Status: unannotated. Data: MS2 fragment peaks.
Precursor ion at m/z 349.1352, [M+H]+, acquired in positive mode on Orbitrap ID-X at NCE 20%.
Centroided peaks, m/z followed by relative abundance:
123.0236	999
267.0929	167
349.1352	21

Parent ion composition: C21H18FN2O2+. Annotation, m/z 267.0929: C16H12FN2O+. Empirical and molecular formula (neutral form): C21H17FN2O2. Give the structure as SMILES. Cc1ccc(C2CC(c3ccccc3)=NN2C(=O)c2ccc(F)cc2)o1.
